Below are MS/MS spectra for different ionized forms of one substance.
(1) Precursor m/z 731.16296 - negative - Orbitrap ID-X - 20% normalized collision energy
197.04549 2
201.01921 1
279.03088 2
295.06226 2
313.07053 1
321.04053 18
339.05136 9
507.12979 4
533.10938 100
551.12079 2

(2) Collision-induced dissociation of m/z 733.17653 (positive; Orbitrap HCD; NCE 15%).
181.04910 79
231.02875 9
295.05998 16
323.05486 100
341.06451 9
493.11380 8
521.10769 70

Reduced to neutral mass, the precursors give 732.1702 from 731.16296 as [M-H]-; 732.1693 from 733.17653 as [M+H]+.
So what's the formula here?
C37H32O16
Exercise: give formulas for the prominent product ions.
from the [M+H]+ precursor, 521.10769 C27H21O11+; 341.06451 C18H13O7+; 323.05486 C18H11O6+; 295.05998 C17H11O5+; 181.04910 C9H9O4+
Proper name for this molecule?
9''-Methyl salvianolate B
Can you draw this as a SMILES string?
COC(=O)C(Cc1ccc(O)c(O)c1)OC(=O)C1c2c(C=CC(=O)OC(Cc3ccc(O)c(O)c3)C(=O)O)ccc(O)c2OC1c1ccc(O)c(O)c1
